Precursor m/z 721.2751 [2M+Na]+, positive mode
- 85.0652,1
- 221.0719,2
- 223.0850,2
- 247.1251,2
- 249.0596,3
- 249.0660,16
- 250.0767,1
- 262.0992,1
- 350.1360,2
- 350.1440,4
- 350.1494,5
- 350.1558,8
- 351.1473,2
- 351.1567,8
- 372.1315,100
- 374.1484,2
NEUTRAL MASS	349.1426
FORMULA	C20H19N3O3
FRAGMENTS	372.1315 C20H19N3NaO3+; 249.0660 C15H9N2O2+
SMILES	c1ccc2c(C(=O)NCC3CCOC3)nn(-c3ccccc3)c(=O)c2c1
INSTRUMENT	Bruker timsTOF Pro 2
COLLISION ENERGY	60 eV
CCS	256.8
